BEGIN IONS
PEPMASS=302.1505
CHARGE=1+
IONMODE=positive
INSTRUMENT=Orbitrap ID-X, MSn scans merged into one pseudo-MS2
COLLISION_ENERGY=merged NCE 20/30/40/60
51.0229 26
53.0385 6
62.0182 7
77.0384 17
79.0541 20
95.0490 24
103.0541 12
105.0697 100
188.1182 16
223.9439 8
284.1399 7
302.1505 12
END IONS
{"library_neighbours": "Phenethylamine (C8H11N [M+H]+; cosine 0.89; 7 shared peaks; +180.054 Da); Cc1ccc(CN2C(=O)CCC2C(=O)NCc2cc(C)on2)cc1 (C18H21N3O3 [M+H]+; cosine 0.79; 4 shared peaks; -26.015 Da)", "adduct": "[M+H]+", "formula": "C16H19N3O3", "smiles": "Cc1ccccc1Cn1ccc(NC(=O)CCCC(=O)O)n1"}
